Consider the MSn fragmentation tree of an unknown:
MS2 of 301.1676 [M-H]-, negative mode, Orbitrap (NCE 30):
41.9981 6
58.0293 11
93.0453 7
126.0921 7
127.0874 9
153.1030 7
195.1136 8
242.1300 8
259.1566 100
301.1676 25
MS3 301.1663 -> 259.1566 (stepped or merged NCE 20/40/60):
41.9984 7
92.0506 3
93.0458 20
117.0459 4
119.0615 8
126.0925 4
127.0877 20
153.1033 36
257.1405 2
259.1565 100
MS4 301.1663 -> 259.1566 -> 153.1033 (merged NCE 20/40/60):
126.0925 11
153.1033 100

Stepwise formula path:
C16H21N4O2- -(C2H2O)-> C14H19N4O- -(C6H6N2)-> C8H13N2O-
{"formula": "C16H22N4O2", "name": "1-acetyl-N-[1-(pyridin-2-yl)azetidin-3-yl]piperidine-4-carboxamide", "smiles": "CC(=O)N1CCC(C(=O)NC2CN(c3ccccn3)C2)CC1"}
